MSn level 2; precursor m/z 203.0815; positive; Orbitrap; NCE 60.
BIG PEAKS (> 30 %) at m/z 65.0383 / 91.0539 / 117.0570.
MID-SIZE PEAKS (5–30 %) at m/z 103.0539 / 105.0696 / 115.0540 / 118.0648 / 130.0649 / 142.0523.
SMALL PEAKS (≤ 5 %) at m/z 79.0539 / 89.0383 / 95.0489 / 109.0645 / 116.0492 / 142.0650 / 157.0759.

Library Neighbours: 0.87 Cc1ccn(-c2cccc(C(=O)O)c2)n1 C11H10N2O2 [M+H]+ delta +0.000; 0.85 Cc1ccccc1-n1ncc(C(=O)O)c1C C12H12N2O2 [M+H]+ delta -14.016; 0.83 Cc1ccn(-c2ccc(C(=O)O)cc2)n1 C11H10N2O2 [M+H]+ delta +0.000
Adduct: [M+H]+
Formula: C11H10N2O2
Precursor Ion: C11H11N2O2+
Fragments: 157.0759 C10H9N2+; 142.0650 C10H8N+; 142.0523 C9H6N2+; 91.0539 C7H7+; 79.0539 C6H7+
Smiles: c1ccc(C)c(-n2cc(C(=O)O)cn2)c1
